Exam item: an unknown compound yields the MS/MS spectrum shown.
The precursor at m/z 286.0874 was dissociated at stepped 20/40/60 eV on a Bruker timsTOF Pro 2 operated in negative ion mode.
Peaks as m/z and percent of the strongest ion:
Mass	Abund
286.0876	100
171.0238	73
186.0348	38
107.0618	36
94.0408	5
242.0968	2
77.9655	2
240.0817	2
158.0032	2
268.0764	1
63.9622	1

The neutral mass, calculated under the [M-H]- assumption, is 286.0874 + 1.0073 = 287.0947 Da.
Accurate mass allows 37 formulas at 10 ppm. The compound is C11H17N3O4S (+2.4 ppm, 5 rings plus double bonds).
Candidate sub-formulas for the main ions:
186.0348 C6H8N3O2S-, loss of C5H8O2
171.0238 C6H7N2O2S-, loss of C5H9NO2
107.0618 C6H7N2-, loss of C5H9NO4S
Fragments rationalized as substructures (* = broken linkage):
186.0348 *NS(=O)(=O)c1cnc2n1CCC2
171.0238 *S(=O)(=O)c1cnc2n1CCC2
107.0618 *c1cnc2n1CCC2
We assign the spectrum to 3-methyl-2-{5H,6H,7H-pyrrolo[1,2-a]imidazole-3-sulfonamido}butanoic acid, formula C11H17N3O4S, SMILES CC(C)C(NS(=O)(=O)c1cnc2n1CCC2)C(=O)O.
